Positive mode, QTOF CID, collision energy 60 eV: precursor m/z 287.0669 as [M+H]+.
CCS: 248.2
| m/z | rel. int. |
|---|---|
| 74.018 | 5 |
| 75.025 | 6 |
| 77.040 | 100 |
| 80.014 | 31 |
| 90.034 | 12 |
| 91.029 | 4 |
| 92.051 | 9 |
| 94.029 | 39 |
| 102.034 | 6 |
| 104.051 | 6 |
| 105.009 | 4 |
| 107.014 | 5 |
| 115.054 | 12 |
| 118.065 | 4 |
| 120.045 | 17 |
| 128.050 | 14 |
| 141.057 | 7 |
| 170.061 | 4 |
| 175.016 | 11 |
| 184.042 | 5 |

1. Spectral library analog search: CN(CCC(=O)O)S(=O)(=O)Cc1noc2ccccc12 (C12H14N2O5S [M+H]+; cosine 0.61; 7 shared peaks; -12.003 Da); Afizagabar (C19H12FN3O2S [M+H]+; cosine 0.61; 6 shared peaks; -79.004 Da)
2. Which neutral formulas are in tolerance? C9H13F3N2O3S (-1.0 ppm), C14H10N2O5 (+2.3 ppm), C8H19N2O3PS2 (+7.5 ppm); 47 CHNOPSFCl formulas within 10 ppm
3. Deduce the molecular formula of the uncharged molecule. C14H10N2O5
4. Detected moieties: carboxylic acid; benzene ring; furan; pyrimidine
5. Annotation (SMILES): Cc1oc2[nH]c(=O)n(-c3ccccc3)c(=O)c2c1C(=O)O
6. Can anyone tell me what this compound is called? 6-methyl-2,4-dioxo-3-phenyl-1H,2H,3H,4H-furo[2,3-d]pyrimidine-5-carboxylic acid
